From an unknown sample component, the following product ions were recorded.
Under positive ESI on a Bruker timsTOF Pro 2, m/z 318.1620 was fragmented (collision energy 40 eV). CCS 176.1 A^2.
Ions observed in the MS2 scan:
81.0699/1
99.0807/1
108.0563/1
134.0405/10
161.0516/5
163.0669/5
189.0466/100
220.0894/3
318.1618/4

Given [M+H]+, one obtains M = 318.1620 - 1.0073 = 317.1547 Da.
Mass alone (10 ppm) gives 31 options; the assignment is C17H20FN3O2, error +2.4 ppm, RDBE 9.
Explained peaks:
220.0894 C11H11FN3O+, loss of C6H10O
189.0466 C10H6FN2O+, loss of C7H15NO
163.0669 C9H8FN2+, loss of C8H13NO2
161.0516 C9H6FN2+, loss of C8H15NO2
Structure: C1COCCC1CN(C)C(=O)c1cncn1-c1ccc(F)cc1 (C17H20FN3O2).
